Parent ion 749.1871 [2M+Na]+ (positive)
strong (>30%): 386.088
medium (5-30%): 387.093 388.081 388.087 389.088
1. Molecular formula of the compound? C17H18ClN3O4
2. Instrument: Bruker timsTOF Pro 2
3. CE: 20 eV
4. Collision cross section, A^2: 251.0
